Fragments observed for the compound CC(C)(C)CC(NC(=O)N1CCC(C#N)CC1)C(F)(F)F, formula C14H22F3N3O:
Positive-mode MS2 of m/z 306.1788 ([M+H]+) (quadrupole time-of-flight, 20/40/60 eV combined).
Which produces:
mz:306.1792 int:63 = C14H23F3N3O+, mz:286.1716 int:6 = C14H22F2N3O+, mz:137.0715 int:100 = C7H9N2O+, mz:111.0919 int:61 = C6H11N2+, mz:109.0759 int:4 = C6H9N2+, mz:94.0651 int:49 = C6H8N+, mz:93.0571 int:5 = C6H7N+, mz:84.0808 int:5 = C5H10N+, mz:82.0650 int:2 = C5H8N+, mz:77.0385 int:4 = C6H5+, mz:68.0504 int:6 = C4H6N+, mz:67.0541 int:9 = C5H7+
